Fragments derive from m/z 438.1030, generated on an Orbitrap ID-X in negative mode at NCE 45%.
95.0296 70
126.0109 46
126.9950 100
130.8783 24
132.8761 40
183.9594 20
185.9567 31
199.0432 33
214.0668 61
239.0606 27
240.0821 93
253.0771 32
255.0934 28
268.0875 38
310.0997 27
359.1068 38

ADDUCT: [M-H]-
NEUTRAL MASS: 439.1099
FORMULA: C23H19ClFN3O3
FRAGMENTS: 310.0997 C17H13FN3O2-, 255.0934 C15H12FN2O-, 95.0296 C6H4F-
SMILES: N(C(=O)c1cccc(F)c1)c1ccc(C(C)=NNC(=O)COc2ccccc2Cl)cc1
